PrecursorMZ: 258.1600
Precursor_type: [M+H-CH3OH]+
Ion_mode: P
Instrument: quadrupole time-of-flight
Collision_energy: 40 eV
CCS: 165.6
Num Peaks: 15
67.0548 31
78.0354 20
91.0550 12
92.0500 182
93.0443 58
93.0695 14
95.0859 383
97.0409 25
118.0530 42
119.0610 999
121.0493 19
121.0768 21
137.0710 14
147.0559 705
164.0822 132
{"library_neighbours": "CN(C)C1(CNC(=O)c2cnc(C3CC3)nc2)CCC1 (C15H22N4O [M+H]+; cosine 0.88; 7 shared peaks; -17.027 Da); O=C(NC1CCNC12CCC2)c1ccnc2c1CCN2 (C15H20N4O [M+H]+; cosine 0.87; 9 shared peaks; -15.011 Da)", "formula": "C16H23N3O2", "fragments": "164.0822 C8H10N3O+; 147.0559 C8H7N2O+; 119.0610 C7H7N2+; 95.0859 C7H11+; 93.0443 C5H5N2+", "smiles": "COC1(CNC(=O)c2cnc(C3CC3)nc2)CCCCC1"}
